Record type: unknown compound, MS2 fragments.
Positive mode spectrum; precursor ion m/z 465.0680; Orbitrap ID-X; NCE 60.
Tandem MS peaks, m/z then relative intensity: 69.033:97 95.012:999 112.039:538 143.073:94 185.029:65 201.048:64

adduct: [M+H]+
neutral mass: 464.0613
precursor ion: C22H17N4O4S2+
fragments: 201.048 C11H9N2S+; 143.073 C10H9N+; 112.039 C5H6NO2+; 95.012 C5H3O2+; 69.033 C4H5O+
formula: C22H16N4O4S2
rdbe: 17
groups: amide; aniline nitrogen; benzene ring; furan
smiles: O=C(NC(=S)Nc1cccc2c(NC(=S)NC(=O)c3ccco3)cccc12)c1ccco1
